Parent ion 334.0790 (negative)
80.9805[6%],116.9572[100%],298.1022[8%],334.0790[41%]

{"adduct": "[M-H]-", "candidate_formulas": "C11H15F2N5O3S (-0.3 ppm), C16H18ClN3OS (+1.1 ppm), C15H18N3O2PS (+1.6 ppm), C13H16ClF2N3O3 (+4.3 ppm), C17H16F2NO2P (-7.1 ppm); 80 CHNOPSFCl formulas within 10 ppm", "formula": "C16H18ClN3OS", "neutral_losses": "ClH (hydrogen chloride) to 298.1022", "smiles": "O=C(NCC1CCN(c2ccncc2)CC1)c1ccc(Cl)s1", "name": "5-chloro-N-{[1-(pyridin-4-yl)piperidin-4-yl]methyl}thiophene-2-carboxamide", "instrument": "Bruker timsTOF Pro 2", "collision_energy": "20 eV", "ccs": "184.2"}
